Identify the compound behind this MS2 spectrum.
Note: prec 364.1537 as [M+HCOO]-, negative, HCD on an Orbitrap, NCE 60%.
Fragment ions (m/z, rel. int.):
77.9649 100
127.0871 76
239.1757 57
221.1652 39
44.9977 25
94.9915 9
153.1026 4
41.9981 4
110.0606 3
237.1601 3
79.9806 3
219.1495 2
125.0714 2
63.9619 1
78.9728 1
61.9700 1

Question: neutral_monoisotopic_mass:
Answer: 319.1566
Question: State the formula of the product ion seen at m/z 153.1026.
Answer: C8H13N2O-
Question: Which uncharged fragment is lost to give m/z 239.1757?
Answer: CH3NO4S
Question: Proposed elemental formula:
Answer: C13H25N3O4S
Question: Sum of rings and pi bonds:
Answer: 3
Question: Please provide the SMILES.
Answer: NS(=O)(=O)N1CCC(C(=O)NC2CCC(CO)CC2)CC1
